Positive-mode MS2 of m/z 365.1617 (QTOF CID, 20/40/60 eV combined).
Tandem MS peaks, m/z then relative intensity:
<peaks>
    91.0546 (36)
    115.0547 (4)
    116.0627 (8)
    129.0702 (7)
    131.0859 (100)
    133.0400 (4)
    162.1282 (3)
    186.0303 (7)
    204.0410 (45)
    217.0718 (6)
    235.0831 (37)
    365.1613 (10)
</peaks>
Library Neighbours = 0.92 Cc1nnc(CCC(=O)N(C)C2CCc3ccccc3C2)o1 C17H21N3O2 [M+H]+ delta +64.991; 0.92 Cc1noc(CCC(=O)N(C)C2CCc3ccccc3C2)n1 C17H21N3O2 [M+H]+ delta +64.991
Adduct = [M+H]+
Candidate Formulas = C9H23ClF2N8O3 (-1.5 ppm), C20H20N4O3 (+2.4 ppm), C14H24F4O6 (+9.7 ppm); 81 CHNOPSFCl formulas within 10 ppm
Formula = C20H20N4O3
Fragments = 235.0831 C10H11N4O3+, 204.0410 C9H6N3O3+, 131.0859 C10H11+
Diagnostic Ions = 91.0546 = benzyl/tropylium
Smiles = Cc1cc(C(=O)N(C)C2CCc3ccccc3C2)nc2nc(O)[nH]c(=O)c12
